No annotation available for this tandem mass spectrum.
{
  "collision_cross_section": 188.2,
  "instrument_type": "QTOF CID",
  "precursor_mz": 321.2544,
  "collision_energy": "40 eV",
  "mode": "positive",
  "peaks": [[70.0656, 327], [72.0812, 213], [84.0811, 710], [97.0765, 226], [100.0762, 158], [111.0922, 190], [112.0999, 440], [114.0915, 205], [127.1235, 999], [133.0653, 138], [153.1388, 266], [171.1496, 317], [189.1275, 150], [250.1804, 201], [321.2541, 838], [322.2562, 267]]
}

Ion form [M+H]+; neutral M computed as 321.2544 - 1.0073 = 320.2471.
Formula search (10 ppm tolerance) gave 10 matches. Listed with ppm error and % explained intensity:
C12H32N8S +0.2 ppm, 74%
C19H32N2O2 +2.3 ppm, 94%
C12H29FN8O +7.1 ppm, 92%
Equal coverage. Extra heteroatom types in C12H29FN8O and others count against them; C19H32N2O2 stands (+2.3 ppm, RDBE 5).
Taking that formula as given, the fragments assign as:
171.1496 C9H19N2O+, loss of C10H14O
153.1388 C9H17N2+, loss of C10H16O2
127.1235 C7H15N2+, loss of C12H18O2
112.0999 C6H12N2+, loss of C13H21O2
97.0765 C5H9N2+, loss of C14H24O2
84.0811 C5H10N+, loss of C14H23NO2
70.0656 C4H8N+, loss of C15H25NO2
Likely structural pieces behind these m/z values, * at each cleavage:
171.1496 *CC(O)CN1CCN(CC)CC1
153.1388 *CC(*)CN1CCN(CC)CC1
127.1235 *CN1CCN(CC)CC1
112.0999 *N1CCN(CC)CC1
The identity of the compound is CCN1CCN(CC(O)COc2ccc(C(C)(C)C)cc2)CC1, formula C19H32N2O2.
